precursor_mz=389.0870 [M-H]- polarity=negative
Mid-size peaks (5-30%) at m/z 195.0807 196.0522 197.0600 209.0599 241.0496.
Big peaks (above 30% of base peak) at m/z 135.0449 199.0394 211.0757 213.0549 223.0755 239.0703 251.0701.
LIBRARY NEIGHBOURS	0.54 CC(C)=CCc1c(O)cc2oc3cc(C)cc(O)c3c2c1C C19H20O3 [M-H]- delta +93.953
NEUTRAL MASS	390.0951
CANDIDATE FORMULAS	C19H18O9 (-2.1 ppm), C13H17ClF2N8S (-2.7 ppm), C9H19ClF4N4O6 (+3.5 ppm), C12H23O12P (+4.0 ppm), C14H22Cl2F2N2O4 (+4.6 ppm); 95 CHNOPSFCl formulas within 5 ppm
FORMULA	C19H18O9
FRAGMENTS	135.0449 C8H7O2-
RDBE	11
CLASS	Phenylpropanoids and polyketides / Depsides and depsidones
GROUPS	carboxylic acid, lactone, phenol, alcohol, methoxy, benzene ring
SMILES	COCc1c(O)c(C(=O)O)c(C)c2c1OC(=O)c1c(C)cc(O)c(CO)c1O2
INSTRUMENT	Orbitrap ID-X
COLLISION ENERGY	NCE 60%
